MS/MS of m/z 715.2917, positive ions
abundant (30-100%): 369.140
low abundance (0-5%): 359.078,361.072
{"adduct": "[2M+Na]+", "formula": "C16H21F3N2O3", "instrument": "Bruker timsTOF Pro 2", "collision_energy": "stepped 20/40/60 eV", "ccs": "249.8"}
